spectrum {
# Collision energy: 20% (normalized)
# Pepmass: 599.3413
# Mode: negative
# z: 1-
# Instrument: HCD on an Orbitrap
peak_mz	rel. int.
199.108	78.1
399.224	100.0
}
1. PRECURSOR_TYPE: [M-H]-
2. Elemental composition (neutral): C27H48N6O9
3. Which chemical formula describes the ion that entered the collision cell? C27H47N6O9-
4. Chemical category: Phenylpropanoids and polyketides > Macrolactams
5. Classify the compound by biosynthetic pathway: Amino acids and Peptides / Oligopeptides / Cyclic peptides
6. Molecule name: Nocardamine
7. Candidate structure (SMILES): C1(=O)CCC(=O)N(O)CCCCCNC(=O)CCC(=O)N(O)CCCCCNC(=O)CCC(=O)N(O)CCCCCN1
